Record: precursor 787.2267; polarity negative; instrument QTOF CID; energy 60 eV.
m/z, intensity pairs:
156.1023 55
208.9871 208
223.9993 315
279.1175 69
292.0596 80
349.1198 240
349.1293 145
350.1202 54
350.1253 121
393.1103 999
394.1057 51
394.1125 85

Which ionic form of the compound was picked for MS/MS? [2M-H]-
Molecular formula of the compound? C16H21F3N2O4S
Canonical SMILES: CCN(CC(=O)O)C1CCN(S(=O)(=O)c2ccccc2C(F)(F)F)CC1
